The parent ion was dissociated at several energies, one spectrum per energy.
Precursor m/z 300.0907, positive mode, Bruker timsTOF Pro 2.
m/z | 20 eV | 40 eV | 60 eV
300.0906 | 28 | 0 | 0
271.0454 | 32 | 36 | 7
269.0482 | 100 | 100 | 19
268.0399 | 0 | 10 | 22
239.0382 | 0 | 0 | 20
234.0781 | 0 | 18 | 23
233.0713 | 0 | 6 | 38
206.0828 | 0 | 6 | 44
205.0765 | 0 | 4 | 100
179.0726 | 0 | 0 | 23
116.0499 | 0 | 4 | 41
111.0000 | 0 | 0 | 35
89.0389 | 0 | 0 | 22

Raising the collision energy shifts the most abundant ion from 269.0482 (C15H10ClN2O+) to 205.0765 (C14H9N2+).
Question: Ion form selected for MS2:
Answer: [M+H]+
Question: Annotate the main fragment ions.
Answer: 269.0482 C15H10ClN2O+, 268.0399 C15H9ClN2O+, 239.0382 C14H8ClN2+, 233.0713 C15H9N2O+, 205.0765 C14H9N2+, 179.0726 C13H9N+, 116.0499 C8H6N+, 111.0000 C6H4Cl+
Question: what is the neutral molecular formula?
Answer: C16H14ClN3O
Question: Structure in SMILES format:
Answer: CNC(=O)c1cc(Cl)ccc1NCc1ccccc1C#N
